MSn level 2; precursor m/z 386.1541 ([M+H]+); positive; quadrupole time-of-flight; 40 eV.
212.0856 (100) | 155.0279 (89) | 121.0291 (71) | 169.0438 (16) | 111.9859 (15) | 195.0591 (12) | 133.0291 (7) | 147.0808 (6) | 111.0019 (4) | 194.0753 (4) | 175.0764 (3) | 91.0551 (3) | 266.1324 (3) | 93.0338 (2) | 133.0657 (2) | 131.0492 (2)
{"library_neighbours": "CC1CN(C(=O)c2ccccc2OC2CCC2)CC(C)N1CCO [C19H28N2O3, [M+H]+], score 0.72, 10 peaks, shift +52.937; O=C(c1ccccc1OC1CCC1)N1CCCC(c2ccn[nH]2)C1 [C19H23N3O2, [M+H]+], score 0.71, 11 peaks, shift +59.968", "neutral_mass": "385.1460", "candidate_formulas": "C20H23N3O3S (+2.1 ppm), C19H25ClFNO4 (+3.1 ppm), C13H28N3O6PS (+8.3 ppm), C10H24F4N5O4P (-8.8 ppm), C12H24FN5O6S (+9.6 ppm); 104 CHNOPSFCl formulas within 10 ppm", "formula": "C20H23N3O3S", "fragments": "212.0856 C9H14N3OS+, 195.0591 C9H11N2OS+, 169.0438 C7H9N2OS+, 155.0279 C6H7N2OS+, 147.0808 C10H11O+, 133.0291 C8H5O2+, 121.0291 C7H5O2+, 111.9859 C4H2NOS+", "groups": "amide; benzene ring; piperazine; thiazole", "smiles": "CC1CN(C(=O)c2ccccc2OCC2CC2)CCN1C(=O)c1cscn1"}
